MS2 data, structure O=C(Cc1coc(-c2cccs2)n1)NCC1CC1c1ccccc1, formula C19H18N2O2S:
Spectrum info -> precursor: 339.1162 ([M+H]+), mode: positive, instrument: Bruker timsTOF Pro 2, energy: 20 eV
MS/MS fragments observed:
strong (>30%): 131.087 [C10H11+] 192.013 [C9H6NO2S+] 209.039 221.039 339.118 [C19H19N2O2S+]
medium (5-30%): 91.055 [C7H7+] 148.113 [C10H14N+] 164.017 [C8H6NOS+] 166.033 [C8H8NOS+]
weak (<5%): 129.071 [C10H9+] 321.107 [C19H17N2OS+]
CCS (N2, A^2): 184.0
